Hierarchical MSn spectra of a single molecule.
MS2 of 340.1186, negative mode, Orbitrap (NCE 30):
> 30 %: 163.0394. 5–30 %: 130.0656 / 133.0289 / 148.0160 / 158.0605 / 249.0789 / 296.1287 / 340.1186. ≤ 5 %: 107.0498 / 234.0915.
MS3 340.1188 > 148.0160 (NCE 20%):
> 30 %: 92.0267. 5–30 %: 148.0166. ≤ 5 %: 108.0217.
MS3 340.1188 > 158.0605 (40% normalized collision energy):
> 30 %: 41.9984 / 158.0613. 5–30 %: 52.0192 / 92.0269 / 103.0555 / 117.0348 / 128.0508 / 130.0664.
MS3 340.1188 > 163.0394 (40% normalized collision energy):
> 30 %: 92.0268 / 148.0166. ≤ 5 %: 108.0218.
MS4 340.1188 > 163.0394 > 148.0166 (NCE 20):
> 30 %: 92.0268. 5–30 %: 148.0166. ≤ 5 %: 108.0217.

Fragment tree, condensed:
C19H18NO5- -(C11H14NO2)-> C8H4O3-
C19H18NO5- -(C9H10O4)-> C10H8NO-
C19H18NO5- -(C10H11NO2)-> C9H7O3- -(CH3)-> C8H4O3-
Question: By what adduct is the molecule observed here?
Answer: [M-H]-
Question: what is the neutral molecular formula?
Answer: C19H19NO5
Question: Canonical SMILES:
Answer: COc1ccc(OC)c(C(=O)N2CCc3c(cccc3C(=O)O)C2)c1
